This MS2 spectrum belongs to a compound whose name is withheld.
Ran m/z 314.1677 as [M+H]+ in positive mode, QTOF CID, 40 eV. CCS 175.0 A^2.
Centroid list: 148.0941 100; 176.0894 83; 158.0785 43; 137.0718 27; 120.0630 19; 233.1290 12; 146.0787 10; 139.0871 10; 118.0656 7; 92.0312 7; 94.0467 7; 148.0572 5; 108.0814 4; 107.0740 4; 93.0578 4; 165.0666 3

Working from [M+H]+: M = 314.1677 - 1.0073 = 313.1604 Da.
Accurate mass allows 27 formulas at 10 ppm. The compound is C15H21F2N3O2 (+0.8 ppm, 6 rings plus double bonds).
Annotated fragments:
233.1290 C13H17N2O2+, loss of C2H5F2N
176.0894 C8H12F2NO+, loss of C7H10N2O
158.0785 C8H10F2N+, loss of C7H12N2O2
148.0941 C7H12F2N+, loss of C8H10N2O2
146.0787 C7H10F2N+, loss of C8H12N2O2
139.0871 C7H11N2O+, loss of C8H11F2NO
120.0630 C5H8F2N+, loss of C10H14N2O2
94.0467 C3H6F2N+, loss of C12H16N2O2
92.0312 C3H4F2N+, loss of C12H18N2O2
Substructure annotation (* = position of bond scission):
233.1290 *CCC(CC*)C(=O)Nc1ccc(OC)nc1C
176.0894 *C(=O)C1CCN(CC(F)F)CC1
148.0941 *C1CCN(CC(F)F)CC1
146.0787 *C1CCN(CC(F)F)CC1
Best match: COc1ccc(NC(=O)C2CCN(CC(F)F)CC2)c(C)n1 [C15H21F2N3O2]
